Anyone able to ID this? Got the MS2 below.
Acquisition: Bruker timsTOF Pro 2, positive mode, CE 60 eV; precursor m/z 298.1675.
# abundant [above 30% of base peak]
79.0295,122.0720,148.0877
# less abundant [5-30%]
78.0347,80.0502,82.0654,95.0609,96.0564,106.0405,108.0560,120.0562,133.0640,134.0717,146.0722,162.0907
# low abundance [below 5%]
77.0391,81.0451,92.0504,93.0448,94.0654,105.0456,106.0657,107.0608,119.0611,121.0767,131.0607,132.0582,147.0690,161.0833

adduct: [M+H]+
formula: C16H19N5O
smiles: O=C(CN1CCN(c2ncccn2)CC1)Nc1ccccc1
name: N-phenyl-2-[4-(pyrimidin-2-yl)piperazin-1-yl]acetamide
